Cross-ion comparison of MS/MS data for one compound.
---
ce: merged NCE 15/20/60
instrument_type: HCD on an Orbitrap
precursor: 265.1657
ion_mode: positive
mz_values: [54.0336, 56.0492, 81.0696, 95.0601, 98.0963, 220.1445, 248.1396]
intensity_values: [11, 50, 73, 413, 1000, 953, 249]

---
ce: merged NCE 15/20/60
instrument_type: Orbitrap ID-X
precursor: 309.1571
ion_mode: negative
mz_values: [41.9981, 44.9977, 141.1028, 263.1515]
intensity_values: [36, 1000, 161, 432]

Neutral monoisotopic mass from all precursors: 264.1584 from 265.1657 as [M+H]+; 264.1589 from 309.1571 as [M+HCOO]-.
What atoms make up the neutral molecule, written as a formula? C13H20N4O2. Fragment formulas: from the [M+H]+ precursor, 248.1396 C13H18N3O2+, 220.1445 C12H18N3O+, 98.0963 C6H12N+, 95.0601 C5H7N2+, 81.0696 C6H9+. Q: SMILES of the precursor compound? Cn1cc(CC(=O)NC2(C(N)=O)CCCCC2)cn1.
